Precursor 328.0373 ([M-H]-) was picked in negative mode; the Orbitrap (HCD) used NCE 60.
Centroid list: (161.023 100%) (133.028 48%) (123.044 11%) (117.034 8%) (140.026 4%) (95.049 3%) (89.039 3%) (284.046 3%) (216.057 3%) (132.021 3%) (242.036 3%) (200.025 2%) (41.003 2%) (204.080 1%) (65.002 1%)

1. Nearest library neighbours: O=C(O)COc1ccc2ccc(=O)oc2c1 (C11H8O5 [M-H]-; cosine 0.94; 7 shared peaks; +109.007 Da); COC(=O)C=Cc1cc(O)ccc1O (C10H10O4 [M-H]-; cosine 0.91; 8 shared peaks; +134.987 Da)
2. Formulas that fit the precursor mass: C14H14F2NO2PS (-1.6 ppm), C17H12ClNO4 (-2.8 ppm), C10H17ClFN3O2S2 (+3.3 ppm), C10H17ClNO7P (+4.4 ppm); 41 CHNOPSFCl formulas within 5 ppm
3. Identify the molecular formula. C17H12ClNO4
4. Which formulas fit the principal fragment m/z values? 161.023 C9H5O3-, 133.028 C8H5O2-, 117.034 C8H5O-
5. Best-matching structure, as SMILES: Cc1ccc(Cl)cc1NC(=O)c1cc2ccc(O)cc2oc1=O
